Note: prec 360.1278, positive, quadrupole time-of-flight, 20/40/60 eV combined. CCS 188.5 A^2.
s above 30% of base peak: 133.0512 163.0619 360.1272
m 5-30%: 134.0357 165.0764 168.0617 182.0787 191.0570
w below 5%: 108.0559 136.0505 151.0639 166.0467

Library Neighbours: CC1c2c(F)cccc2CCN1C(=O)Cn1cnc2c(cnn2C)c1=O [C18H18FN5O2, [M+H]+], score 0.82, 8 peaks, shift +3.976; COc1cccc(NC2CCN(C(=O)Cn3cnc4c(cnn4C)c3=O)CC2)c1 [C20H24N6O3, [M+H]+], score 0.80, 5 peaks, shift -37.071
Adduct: [M+H]+
Neutral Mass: 359.1194
Candidate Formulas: C17H15F2N5O2 (+3.2 ppm), C16H25NO4S2 (-5.5 ppm), C20H22FNS2 (+7.7 ppm); 82 CHNOPSFCl formulas within 10 ppm
Formula: C17H15F2N5O2
Precursor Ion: C17H16F2N5O2+
Rdbe: 12
Smiles: Cn1ncc2c(=O)n(CC(=O)N3CCc4c(F)ccc(F)c4C3)cnc21
